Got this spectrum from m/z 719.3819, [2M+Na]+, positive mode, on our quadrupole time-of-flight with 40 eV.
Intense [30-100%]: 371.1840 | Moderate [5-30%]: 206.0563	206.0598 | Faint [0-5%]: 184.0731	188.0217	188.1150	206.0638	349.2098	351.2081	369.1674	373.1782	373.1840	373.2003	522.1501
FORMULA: C21H24N4O
FRAGMENTS: 371.1840 C21H24N4NaO+; 206.0598 C14H8NO+; 206.0563 C12H9NNaO+
SMILES: Cn1nccc1C1CCCCN1C(=O)c1ccc(Cc2ccccc2)[nH]1
